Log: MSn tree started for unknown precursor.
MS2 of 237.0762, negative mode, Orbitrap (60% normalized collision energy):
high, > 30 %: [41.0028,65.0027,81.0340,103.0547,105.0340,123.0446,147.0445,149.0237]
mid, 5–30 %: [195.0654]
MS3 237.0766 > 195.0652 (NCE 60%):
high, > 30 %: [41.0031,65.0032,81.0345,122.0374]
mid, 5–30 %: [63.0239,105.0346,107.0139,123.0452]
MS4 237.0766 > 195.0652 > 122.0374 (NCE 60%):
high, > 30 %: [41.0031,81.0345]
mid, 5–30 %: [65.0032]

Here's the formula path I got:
C12H13O5- -(C2H2O)-> C10H11O4- -(C3H5O2)-> C7H6O2-
Which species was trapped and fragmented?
[M-H]-
Write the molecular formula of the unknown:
C12H14O5
Q: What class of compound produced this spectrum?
Organooxygen compounds
NP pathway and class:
Polyketides / Aromatic polyketides / Aromatic polyketides with side chains
What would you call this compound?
Curvulin
What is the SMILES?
CCOC(=O)Cc1cc(O)cc(O)c1C(C)=O
